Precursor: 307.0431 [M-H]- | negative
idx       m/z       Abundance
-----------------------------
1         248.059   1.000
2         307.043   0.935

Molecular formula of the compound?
C13H13ClN4OS
Which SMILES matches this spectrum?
C1c2cc(Cl)ccc2CCN1CC(=O)Nc1nncs1
What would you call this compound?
2-(7-chloro-1,2,3,4-tetrahydroisoquinolin-2-yl)-N-(1,3,4-thiadiazol-2-yl)acetamide
Which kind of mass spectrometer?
Bruker timsTOF Pro 2
Collision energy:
20 eV
CCS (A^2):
172.9
